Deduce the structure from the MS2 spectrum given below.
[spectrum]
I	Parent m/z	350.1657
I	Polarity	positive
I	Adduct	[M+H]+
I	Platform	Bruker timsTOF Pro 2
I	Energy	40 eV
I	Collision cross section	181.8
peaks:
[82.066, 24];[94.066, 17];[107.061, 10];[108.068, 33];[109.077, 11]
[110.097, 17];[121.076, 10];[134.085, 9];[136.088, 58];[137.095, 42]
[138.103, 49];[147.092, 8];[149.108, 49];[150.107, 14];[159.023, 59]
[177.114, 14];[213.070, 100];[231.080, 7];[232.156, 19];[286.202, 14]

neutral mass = 349.1572
formula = C16H23N5O2S
rdbe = 8
groups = sulfonamide, imidazole, pyrimidine
smiles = CCc1nc(S(=O)(=O)N(C)c2nc(C)cc(C)n2)cn1CC1CC1
name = 1-(cyclopropylmethyl)-N-(4,6-dimethylpyrimidin-2-yl)-2-ethyl-N-methyl-1H-imidazole-4-sulfonamide
